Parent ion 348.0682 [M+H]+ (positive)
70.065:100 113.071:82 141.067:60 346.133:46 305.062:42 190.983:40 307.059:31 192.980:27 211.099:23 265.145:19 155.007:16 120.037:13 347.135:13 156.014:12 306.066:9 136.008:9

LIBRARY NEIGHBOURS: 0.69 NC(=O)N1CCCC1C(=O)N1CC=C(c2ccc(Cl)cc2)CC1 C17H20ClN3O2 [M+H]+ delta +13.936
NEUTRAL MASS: 347.0604
FORMULA: C14H16Cl2FN3O2
FRAGMENTS: 305.062 C13H16Cl2FN2O+, 190.983 C8H6Cl2F+, 156.014 C8H6ClF+, 155.007 C8H5ClF+, 141.067 C6H9N2O2+, 120.037 C8H5F+, 113.071 C5H9N2O+, 70.065 C4H8N+
NEUTRAL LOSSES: CHNO (isocyanic acid) to 305.062
SMILES: c1(C(C)NC(=O)C2CCCN2C(N)=O)cc(Cl)cc(Cl)c1F
INSTRUMENT: Bruker timsTOF Pro 2
COLLISION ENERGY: 20/40/60 eV combined
CCS: 178.1
